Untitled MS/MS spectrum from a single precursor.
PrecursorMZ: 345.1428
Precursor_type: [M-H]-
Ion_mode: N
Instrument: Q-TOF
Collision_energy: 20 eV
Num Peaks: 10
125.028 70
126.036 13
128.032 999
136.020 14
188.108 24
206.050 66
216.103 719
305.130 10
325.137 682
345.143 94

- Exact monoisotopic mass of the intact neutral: 346.1493
- The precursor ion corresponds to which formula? C19H19F2N2O2-
- For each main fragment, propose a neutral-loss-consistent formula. 325.137 C19H18FN2O2-, 216.103 C13H14NO2-, 128.032 C6H4F2N-
- Fragment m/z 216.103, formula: C13H14NO2-
- Which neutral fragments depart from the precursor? FH (hydrogen fluoride) to 325.137
- Formula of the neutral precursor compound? C19H20F2N2O2
- IHD? 10
- What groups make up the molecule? amide, benzene ring, aryl fluoride
- Propose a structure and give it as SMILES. CCC(NC(=O)CCC(=O)Nc1c(F)cccc1F)c1ccccc1
- Best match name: N-(2,6-difluorophenyl)-N'-(1-phenylpropyl)butanediamide
